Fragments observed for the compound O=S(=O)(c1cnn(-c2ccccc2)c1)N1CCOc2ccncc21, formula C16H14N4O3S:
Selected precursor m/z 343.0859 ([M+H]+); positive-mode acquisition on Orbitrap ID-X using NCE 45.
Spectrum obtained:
**Major (above 30% of base peak)** 109.0521 [C6H7NO+]	135.0552 [C7H7N2O+]	136.0630 [C7H8N2O+]
**Moderate (5-30%)** 95.0364 [C5H5NO+]	121.0395 [C6H5N2O+]
**Minor (below 5%)** 110.0235
